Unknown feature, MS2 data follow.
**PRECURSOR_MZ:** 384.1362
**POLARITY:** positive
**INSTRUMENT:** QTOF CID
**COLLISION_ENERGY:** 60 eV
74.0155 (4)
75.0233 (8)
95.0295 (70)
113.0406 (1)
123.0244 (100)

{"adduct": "[M+H]+", "formula": "C20H18FN3O4", "smiles": "O=C(Nc1ccc2oc(=O)[nH]c2c1)C1CCN(C(=O)c2ccc(F)cc2)CC1"}
